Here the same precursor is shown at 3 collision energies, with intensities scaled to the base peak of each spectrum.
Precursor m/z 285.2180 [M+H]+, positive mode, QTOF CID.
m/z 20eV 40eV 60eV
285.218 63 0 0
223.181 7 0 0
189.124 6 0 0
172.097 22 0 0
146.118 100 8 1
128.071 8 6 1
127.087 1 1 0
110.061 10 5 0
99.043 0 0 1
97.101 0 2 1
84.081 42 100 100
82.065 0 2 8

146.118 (C7H16NO2+) is most intense at low collision energy but is overtaken by 84.081 (C5H10N+) at high collision energy.
Formula	C15H28N2O3
Smiles	C1CCCCC(NC(=O)N2CCC(OCCO)CC2)C1
